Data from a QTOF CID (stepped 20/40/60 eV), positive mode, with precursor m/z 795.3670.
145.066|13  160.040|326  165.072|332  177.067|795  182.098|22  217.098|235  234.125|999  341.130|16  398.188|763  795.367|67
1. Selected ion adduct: [2M+H]+
2. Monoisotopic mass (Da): 397.1802
3. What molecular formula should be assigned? C22H24FN3O3
4. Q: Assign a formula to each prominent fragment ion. 398.188 C22H25FN3O3+
5. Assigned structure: O=C(NCc1cccc(C(=O)NC2CC2)c1)NC1CCCOc2c(F)cccc21
